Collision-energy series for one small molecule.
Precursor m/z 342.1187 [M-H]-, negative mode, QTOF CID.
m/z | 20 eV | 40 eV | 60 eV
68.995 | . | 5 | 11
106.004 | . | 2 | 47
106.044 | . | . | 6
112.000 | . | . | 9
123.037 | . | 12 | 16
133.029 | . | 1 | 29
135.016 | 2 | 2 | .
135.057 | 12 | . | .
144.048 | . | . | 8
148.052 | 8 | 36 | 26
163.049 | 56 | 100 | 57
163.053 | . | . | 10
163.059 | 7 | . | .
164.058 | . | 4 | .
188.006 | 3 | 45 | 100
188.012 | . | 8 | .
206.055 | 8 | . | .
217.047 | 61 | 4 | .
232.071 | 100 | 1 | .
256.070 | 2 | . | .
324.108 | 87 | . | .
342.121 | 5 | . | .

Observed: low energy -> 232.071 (C9H9F3N3O-) base peak; high energy -> 188.006 (C6HF3N3O-) base peak.
1. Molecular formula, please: C14H16F3N5O2
2. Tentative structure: C1(O)CC(NC(=O)c2cn(CC)nc2C(F)(F)F)C1n1cccn1
